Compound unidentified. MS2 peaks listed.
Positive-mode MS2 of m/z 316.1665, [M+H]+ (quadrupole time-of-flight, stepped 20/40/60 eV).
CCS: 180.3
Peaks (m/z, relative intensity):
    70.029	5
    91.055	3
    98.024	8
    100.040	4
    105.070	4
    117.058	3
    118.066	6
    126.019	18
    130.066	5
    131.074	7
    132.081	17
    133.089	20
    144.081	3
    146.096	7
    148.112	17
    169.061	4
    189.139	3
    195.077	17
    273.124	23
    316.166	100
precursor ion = C17H22N3O3+
fragments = 273.124 C15H17N2O3+, 195.077 C9H11N2O3+, 148.112 C10H14N+, 133.089 C9H11N+, 132.081 C9H10N+, 131.074 C9H9N+, 126.019 C5H4NO3+, 98.024 C4H4NO2+
formula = C17H21N3O3
smiles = COc1cc(C(=O)N2CCN(c3cccc(C)c3C)CC2)on1
